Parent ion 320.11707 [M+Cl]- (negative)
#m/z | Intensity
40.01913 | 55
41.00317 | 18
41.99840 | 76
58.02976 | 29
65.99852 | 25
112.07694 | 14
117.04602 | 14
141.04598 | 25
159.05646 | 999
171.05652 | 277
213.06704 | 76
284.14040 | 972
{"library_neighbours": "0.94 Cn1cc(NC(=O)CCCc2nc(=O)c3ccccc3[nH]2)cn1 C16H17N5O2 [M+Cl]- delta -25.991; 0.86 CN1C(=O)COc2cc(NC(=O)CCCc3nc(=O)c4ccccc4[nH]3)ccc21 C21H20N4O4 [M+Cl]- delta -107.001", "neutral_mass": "285.1477", "formula": "C16H19N3O2", "fragments": "284.14040 C16H18N3O2-; 171.05652 C10H7N2O-; 159.05646 C9H7N2O-", "diagnostic_ions": "41.99840 = cyanate", "smiles": "CC1CC1NC(=O)CCCc1nc2ccccc2c(=O)[nH]1", "instrument": "Orbitrap ID-X, MSn scans merged into one pseudo-MS2", "collision_energy": "NCE 15/20/40/60 merged"}
